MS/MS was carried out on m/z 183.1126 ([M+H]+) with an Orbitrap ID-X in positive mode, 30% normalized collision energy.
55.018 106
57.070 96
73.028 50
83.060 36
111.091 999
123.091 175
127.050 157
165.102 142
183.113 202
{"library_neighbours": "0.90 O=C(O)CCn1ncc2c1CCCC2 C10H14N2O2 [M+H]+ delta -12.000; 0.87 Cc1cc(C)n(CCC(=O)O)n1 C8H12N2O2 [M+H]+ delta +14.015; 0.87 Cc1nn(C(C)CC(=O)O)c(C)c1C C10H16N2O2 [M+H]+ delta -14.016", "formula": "C9H14N2O2", "precursor_ion": "C9H15N2O2+", "fragments": "165.102 C9H13N2O+, 123.091 C7H11N2+, 111.091 C6H11N2+", "smiles": "Cc1nn(CCC(=O)O)c(C)c1C"}
